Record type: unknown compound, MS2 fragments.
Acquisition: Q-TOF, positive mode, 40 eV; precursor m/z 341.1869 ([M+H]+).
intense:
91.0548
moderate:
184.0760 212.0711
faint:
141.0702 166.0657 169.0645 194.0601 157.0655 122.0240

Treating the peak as [M+H]+ leaves a neutral of 341.1869 - 1.0073 = 340.1796 Da.
Only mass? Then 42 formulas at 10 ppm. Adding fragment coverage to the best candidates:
C13H24N8OS +0.7 ppm, 90%
C20H24N2O3 +2.7 ppm, 100%
C18H21FN6 -4.6 ppm, 94%
C15H25ClN6O +5.3 ppm, 88%
m/z 212.0711 is explained by C20H24N2O3 as C13H10NO2+; no subformula of C18H21FN6 matches it.
Fragments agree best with C20H24N2O3, which has 10 rings plus double bonds and a +2.7 ppm error.
Breaking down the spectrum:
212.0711 C13H10NO2+, loss of C7H15NO
184.0760 C12H10NO+, loss of C8H15NO2
91.0548 C7H7+, loss of C13H18N2O3; benzyl/tropylium
Proposed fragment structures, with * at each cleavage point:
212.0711 *C(=O)c1ccnc(OCc2ccccc2)c1
184.0760 *c1ccnc(OCc2ccccc2)c1
91.0548 *Cc1ccccc1
The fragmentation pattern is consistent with CN(CC1CCCOC1)C(=O)c1ccnc(OCc2ccccc2)c1, formula C20H24N2O3.
